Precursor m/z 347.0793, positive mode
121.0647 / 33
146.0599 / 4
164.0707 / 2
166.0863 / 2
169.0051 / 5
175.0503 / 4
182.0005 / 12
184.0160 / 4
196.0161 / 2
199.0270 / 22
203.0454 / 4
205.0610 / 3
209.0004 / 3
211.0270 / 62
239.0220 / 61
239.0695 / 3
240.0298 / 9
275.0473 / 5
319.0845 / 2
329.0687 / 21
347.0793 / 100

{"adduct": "[M+H]+", "neutral_mass": "346.0720", "formula": "C17H15ClN2O4", "smiles": "Cc1ccc(OCC(=O)NN=Cc2cc3c(cc2Cl)OCO3)cc1", "instrument": "Orbitrap ID-X", "collision_energy": "NCE 20"}
